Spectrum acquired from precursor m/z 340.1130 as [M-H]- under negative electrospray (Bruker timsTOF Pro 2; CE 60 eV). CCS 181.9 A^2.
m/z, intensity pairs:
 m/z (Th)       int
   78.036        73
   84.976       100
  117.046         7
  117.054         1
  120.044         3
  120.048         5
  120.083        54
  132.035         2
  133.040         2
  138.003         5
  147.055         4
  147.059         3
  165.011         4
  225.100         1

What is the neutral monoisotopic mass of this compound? 341.1198. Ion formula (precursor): C18H18N3O2S-. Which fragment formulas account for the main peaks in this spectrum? 165.011 C7H5N2OS-, 147.055 C8H7N2O-, 120.083 C8H10N-, 117.046 C7H5N2-, 84.976 C3HOS-, 78.036 C5H4N-. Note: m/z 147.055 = C8H7N2O-. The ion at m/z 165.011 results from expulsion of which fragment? C11H13NO. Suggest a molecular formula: C18H19N3O2S. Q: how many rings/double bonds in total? 11. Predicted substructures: amide; thioether; benzene ring; pyridine. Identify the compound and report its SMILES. Cc1ccc(NC(=O)C2CSCN2C(=O)c2cccnc2)c(C)c1.
